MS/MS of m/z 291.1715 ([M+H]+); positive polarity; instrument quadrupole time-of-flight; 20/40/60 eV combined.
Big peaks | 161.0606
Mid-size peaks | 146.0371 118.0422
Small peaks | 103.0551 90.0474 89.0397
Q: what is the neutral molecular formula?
C16H22N2O3
Main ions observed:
161.0606 C10H9O2+, 146.0371 C9H6O2+, 118.0422 C8H6O+, 90.0474 C7H6+, 89.0397 C7H5+
Structural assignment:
COc1cccc2cc(CNC(C(N)=O)C(C)(C)C)oc12
What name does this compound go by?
2-{[(7-methoxy-1-benzofuran-2-yl)methyl]amino}-3,3-dimethylbutanamide
